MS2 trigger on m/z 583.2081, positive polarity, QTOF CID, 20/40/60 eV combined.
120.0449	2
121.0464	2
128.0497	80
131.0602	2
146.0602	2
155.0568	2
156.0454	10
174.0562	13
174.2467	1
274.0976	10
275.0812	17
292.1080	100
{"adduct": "[2M+H]+", "neutral_mass": "291.1008", "formula": "C17H13N3O2", "rdbe": "13", "smiles": "NC(=O)c1cccc(NC(=O)c2nccc3ccccc23)c1"}
